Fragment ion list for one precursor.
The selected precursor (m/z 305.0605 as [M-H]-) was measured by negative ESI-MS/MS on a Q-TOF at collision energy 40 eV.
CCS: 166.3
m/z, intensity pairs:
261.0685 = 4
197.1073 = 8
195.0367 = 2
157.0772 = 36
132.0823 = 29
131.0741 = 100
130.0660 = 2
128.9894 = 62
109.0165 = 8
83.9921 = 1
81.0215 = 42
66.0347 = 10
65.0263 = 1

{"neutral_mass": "306.0674", "precursor_ion": "C14H13N2O4S-", "fragments": "132.0823 C9H10N-; 131.0741 C9H9N-; 128.9894 C4H3NO2S-; 109.0165 C5H3NO2-; 66.0347 C4H4N-", "formula": "C14H14N2O4S", "rdbe": "9", "groups": "carboxylic acid, aniline nitrogen, sulfonamide, benzene ring", "smiles": "O=C(O)c1cc(S(=O)(=O)Nc2ccc3c(c2)CCC3)c[nH]1"}
